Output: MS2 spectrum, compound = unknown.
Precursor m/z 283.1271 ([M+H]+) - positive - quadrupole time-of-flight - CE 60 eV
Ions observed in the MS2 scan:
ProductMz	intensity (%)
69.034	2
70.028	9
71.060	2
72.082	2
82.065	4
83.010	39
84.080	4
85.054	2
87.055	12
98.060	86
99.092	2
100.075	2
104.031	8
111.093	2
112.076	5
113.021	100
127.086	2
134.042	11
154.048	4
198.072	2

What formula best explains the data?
C11H17F3N2O3
Annotation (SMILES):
CCC1C(=O)NCCN1C(=O)CCOCC(F)(F)F
